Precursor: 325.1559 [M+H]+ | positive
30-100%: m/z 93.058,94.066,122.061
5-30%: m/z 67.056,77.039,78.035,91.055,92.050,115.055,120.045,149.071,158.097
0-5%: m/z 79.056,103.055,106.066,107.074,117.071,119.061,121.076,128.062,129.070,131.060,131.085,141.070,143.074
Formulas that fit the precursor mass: C16H21FN2O4 (+0.3 ppm), C19H20N2O3 (+3.8 ppm), C11H21F5N2O3 (+4.3 ppm), C7H20F4N8S (+5.7 ppm); 40 CHNOPSFCl formulas within 10 ppm. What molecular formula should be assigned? C19H20N2O3. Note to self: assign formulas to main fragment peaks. 122.061 C7H8NO+, 94.066 C6H8N+, 93.058 C6H7N+. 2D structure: Cc1ccc(C(=O)N2CCC(C(=O)O)(c3ccccc3)CC2)cn1. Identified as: 1-(6-methylpyridine-3-carbonyl)-4-phenylpiperidine-4-carboxylic acid. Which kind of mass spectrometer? Bruker timsTOF Pro 2. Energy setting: 60 eV.
